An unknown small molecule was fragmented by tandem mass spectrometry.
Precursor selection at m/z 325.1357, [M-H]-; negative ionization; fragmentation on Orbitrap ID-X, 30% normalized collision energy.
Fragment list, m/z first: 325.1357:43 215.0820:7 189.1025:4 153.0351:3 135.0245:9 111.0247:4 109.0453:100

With [M-H]- as the ion type, we get M = 325.1357 + 1.0073 = 326.1430.
Taking C19H19FN2O2 from the 22 candidates at 5 ppm (-0.2 ppm error, RDBE 11).
Annotated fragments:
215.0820 C12H11N2O2-, loss of C7H7F
189.1025 C11H13N2O-, loss of C8H5FO
109.0453 C7H6F-, loss of C12H12N2O2
These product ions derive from c1cc(CC(=O)Nc2ccc(C)c(N3CCCC3=O)c2)ccc1F, molecular formula C19H19FN2O2.
